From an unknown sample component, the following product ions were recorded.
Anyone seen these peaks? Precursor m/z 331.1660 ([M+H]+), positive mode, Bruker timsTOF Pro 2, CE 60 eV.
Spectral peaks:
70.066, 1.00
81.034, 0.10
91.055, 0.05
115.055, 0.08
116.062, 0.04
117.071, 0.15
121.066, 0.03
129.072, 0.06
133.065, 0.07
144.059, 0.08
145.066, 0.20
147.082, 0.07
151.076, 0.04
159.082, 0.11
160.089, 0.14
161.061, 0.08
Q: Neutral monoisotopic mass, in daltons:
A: 330.1580
Q: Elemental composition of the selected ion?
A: C18H23N2O4+
Q: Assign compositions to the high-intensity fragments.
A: 161.061 C10H9O2+, 160.089 C11H12O+, 159.082 C11H11O+, 145.066 C10H9O+, 144.059 C10H8O+, 117.071 C9H9+, 81.034 C5H5O+, 70.066 C4H8N+
Q: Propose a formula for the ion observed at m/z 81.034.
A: C5H5O+
Q: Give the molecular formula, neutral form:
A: C18H22N2O4
Q: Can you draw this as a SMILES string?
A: COc1ccc(C2CCCN2C(=O)NCc2ccoc2)cc1OC
Q: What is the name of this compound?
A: 2-(3,4-dimethoxyphenyl)-N-[(furan-3-yl)methyl]pyrrolidine-1-carboxamide
